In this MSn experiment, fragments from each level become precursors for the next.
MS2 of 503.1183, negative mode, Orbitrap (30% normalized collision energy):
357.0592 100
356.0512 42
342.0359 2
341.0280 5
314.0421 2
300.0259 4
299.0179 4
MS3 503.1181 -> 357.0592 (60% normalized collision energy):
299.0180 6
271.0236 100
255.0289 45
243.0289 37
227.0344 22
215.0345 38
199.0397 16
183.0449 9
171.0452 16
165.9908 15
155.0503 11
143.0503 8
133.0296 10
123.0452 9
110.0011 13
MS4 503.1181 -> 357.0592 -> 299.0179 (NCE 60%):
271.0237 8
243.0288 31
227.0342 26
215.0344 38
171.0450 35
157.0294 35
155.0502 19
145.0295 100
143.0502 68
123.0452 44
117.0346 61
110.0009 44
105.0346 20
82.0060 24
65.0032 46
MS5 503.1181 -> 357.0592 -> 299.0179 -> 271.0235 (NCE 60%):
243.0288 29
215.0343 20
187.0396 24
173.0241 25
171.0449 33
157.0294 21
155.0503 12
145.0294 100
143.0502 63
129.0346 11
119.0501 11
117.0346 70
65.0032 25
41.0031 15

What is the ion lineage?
C24H23O12- -(C6H10O4)-> C18H13O8- -(C3H6O)-> C15H7O7- -(CO)-> C14H7O6-
What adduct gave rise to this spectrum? [M-H]-. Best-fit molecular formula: C24H24O12. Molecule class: Flavonoids / Flavonoid glycosides. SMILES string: COc1cc(O)c2c(=O)c(OC3OC(C)C(O)C(O)C3O)c(-c3ccc(O)cc3)oc2c1OC(C)=O.
